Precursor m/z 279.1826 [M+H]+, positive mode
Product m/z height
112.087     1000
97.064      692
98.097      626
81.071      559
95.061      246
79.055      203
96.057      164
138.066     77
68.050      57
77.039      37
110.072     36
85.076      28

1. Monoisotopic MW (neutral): 278.1743
2. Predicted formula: C14H22N4O2
3. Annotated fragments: 112.087 C5H10N3+, 98.097 C6H12N+, 97.064 C6H9O+
4. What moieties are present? amide, pyrazole
5. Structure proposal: CC(=O)NC(C(=O)Nc1cc(C)nn1C)C1CCCC1
6. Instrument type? Bruker timsTOF Pro 2
7. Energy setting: 60 eV
8. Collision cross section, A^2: 170.5
